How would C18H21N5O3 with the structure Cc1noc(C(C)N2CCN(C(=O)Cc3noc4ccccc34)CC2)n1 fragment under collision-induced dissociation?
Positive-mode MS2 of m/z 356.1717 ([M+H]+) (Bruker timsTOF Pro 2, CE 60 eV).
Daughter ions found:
strong (>30%): 132.0449 160.0399 113.1079 97.0768
medium (5-30%): 104.0499 77.0392 70.0659 84.0812 229.0980 83.0738 68.0501 98.0845 139.0869 105.0341 102.0345 159.0555 158.0613 111.0922 133.0288 185.0714
Ion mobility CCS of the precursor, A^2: 183.0
